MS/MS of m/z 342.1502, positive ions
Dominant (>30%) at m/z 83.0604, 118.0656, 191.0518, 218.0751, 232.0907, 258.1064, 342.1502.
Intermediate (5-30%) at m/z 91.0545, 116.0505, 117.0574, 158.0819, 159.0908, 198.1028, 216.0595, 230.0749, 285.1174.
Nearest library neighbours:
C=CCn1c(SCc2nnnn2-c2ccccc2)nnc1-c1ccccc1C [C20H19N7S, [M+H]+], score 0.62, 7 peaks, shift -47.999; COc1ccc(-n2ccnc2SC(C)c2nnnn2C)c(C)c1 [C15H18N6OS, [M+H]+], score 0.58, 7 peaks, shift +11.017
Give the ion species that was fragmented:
[M+H]+
Which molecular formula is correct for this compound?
C16H19N7S
Number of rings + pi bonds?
11
Compound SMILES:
C=CCn1c(SC(C)c2nnnn2C)nnc1-c1ccccc1C
Which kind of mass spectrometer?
Bruker timsTOF Pro 2
CE:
20/40/60 eV combined
Collision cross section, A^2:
174.6
